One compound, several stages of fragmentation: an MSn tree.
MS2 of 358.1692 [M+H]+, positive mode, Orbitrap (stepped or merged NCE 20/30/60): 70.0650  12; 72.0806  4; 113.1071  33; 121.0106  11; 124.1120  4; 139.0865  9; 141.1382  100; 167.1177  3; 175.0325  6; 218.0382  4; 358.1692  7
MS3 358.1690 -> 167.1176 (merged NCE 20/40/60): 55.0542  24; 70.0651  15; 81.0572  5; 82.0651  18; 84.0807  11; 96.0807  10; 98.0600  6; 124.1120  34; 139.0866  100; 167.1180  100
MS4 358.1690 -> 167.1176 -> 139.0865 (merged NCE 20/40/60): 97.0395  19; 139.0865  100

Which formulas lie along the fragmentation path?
C18H24N5OS+ -(C9H9N3S)-> C9H15N2O+ -(C2H4)-> C7H11N2O+
Formula	C18H23N5OS
Smiles	O=C(NCc1nnc(-c2ccccc2)s1)N1CCC(N2CCCC2)C1
